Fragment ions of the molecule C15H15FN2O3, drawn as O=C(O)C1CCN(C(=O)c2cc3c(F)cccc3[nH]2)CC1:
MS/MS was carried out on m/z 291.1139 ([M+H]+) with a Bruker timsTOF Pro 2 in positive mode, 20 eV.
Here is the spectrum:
data:
  130.0872: 100
  162.0357: 59
  291.1141: 32
  112.0764: 31
  156.0664: 27
  128.0712: 10
  84.0810: 6
  273.1024: 3
  110.0609: 3
Ion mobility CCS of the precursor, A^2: 166.2
